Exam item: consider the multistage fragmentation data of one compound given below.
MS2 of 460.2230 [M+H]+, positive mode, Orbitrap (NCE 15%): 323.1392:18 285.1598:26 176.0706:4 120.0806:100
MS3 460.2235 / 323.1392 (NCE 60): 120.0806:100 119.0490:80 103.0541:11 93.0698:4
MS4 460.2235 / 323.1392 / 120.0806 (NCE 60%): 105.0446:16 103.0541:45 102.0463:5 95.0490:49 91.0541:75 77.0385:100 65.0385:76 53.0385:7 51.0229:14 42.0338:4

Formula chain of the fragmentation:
C27H30N3O4+, minus C8H11NO gives C19H19N2O3+, minus C11H9NO3 gives C8H10N+
1. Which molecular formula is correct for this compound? C27H29N3O4
2. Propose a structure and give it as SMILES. CCOc1ccc(NC(=O)C(Cc2ccccc2)NC(=O)CNC(=O)c2ccc(C)cc2)cc1
